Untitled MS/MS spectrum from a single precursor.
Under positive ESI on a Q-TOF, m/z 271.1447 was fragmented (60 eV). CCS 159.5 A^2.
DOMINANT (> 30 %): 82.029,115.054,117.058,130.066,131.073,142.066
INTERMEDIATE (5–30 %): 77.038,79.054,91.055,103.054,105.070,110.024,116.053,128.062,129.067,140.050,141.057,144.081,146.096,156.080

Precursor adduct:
[M+H]+
Based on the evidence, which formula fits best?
C16H18N2O2
Identify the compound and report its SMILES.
Cc1cc(C(=O)N2CCC(C)c3cccc(C)c32)on1
